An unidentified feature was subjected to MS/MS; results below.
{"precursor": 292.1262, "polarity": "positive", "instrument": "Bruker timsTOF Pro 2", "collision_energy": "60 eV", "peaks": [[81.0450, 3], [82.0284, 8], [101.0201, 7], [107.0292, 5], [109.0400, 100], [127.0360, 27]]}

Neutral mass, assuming [M+H]+: 292.1262 - 1.0073 = 291.1189 Da.
Of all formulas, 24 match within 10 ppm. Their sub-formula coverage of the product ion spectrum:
C12H16F3N3O2 -1.8 ppm, 100%
C15H15F2N3O +2.1 ppm, 100%
C8H12F3N9 +7.4 ppm, 100%
C15H15F2N3O and C8H12F3N9 explain the fragments about equally well. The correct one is C15H15F2N3O (+2.1 ppm, RDBE 9).
Assigned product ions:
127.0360 C7H5F2+, loss of C8H11N3O
109.0400 C5H5N2O+, loss of C10H11F2N
107.0292 C7H4F+, loss of C8H12FN3O
82.0284 C4H4NO+, loss of C11H12F2N2
Product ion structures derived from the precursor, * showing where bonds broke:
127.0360 *Cc1c(F)cccc1F
109.0400 *C(=O)c1cnn(C)c1
82.0284 *C(=O)N(*)C1CC1
Our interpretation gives N-cyclopropyl-N-[(2,6-difluorophenyl)methyl]-1-methyl-1H-pyrazole-4-carboxamide (C15H15F2N3O): Cn1cc(C(=O)N(Cc2c(F)cccc2F)C2CC2)cn1
